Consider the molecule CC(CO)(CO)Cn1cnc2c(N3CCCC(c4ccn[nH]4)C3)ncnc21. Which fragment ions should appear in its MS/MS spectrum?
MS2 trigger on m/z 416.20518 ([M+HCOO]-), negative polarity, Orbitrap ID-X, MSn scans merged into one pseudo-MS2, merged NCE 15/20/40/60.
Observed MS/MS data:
| m/z | rel. int. | ion |
|---|---|---|
| 44.99774 | 999 |  |
| 268.13155 | 339 | C13H14N7- |
| 370.19973 | 274 | C18H24N7O2- |
| 134.04724 | 256 | C5H4N5- |
| 416.20477 | 29 |  |
| 107.03639 | 27 |  |
